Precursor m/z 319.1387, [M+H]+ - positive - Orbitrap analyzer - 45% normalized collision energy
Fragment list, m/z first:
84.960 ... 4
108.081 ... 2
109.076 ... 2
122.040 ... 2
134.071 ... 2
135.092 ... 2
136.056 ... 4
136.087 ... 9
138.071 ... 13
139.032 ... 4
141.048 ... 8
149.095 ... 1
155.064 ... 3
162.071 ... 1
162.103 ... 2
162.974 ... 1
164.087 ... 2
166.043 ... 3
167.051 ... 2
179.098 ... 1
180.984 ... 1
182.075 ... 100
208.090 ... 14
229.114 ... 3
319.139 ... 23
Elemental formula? C16H19FN4S
Proposed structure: S(C)c1ncc(C)c(N2CCN(c3ccc(F)cc3)CC2)n1
